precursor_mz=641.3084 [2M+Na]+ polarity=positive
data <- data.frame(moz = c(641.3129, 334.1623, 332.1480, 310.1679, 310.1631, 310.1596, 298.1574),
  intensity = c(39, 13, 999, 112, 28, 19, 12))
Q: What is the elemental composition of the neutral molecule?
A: C17H19N5O
Q: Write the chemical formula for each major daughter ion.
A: 332.1480 C17H19N5NaO+
Q: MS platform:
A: Bruker timsTOF Pro 2
Q: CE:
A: 20 eV
Q: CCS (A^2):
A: 253.3
